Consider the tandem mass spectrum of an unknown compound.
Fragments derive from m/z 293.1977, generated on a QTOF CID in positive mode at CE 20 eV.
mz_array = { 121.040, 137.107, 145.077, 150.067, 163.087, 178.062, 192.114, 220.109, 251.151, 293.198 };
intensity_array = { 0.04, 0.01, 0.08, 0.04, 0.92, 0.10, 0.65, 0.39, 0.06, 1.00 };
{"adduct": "[M+H]+", "formula": "C15H24N4O2", "smiles": "CC(C)CNC(=O)CNC(=O)c1cccnc1NC(C)C", "name": "N-(2-methylpropyl)-2-({2-[(propan-2-yl)amino]pyridin-3-yl}formamido)acetamide"}
